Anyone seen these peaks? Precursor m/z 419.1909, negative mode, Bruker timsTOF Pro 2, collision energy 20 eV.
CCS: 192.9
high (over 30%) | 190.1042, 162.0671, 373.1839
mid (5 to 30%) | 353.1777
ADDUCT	[M+HCOO]-
FORMULA	C20H24F2N4O
FRAGMENTS	373.1839 C20H23F2N4O-, 353.1777 C20H22FN4O-, 190.1042 C12H13FN-, 162.0671 C8H8N3O-
SMILES	Cc1nnc2n1CC(C(=O)NCC1(c3cccc(F)c3F)CCCC1)CC2
